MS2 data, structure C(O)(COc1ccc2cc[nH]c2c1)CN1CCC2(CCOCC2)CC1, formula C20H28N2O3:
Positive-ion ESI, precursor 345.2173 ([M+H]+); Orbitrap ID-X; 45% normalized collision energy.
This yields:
96.081 5
144.081 9
146.060 20
154.122 28
156.138 2
168.138 100
172.076 18
182.154 7
194.154 12
196.169 8
212.164 37
345.216 11
